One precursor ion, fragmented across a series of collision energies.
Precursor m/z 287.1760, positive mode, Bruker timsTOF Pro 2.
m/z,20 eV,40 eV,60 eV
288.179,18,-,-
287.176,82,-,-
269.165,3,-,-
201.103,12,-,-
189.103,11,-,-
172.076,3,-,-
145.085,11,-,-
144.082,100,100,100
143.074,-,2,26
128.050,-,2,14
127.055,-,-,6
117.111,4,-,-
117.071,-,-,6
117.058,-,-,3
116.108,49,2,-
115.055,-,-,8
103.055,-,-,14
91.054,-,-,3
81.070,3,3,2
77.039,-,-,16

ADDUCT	[M+H]+
FRAGMENTS	201.103 C12H13N2O+, 189.103 C11H13N2O+, 144.082 C10H10N+, 143.074 C10H9N+, 128.050 C9H6N+, 116.108 C6H14NO+, 77.039 C6H5+
FORMULA	C17H22N2O2
SMILES	Cn1cc(CC(=O)NCCC2CCCO2)c2ccccc21
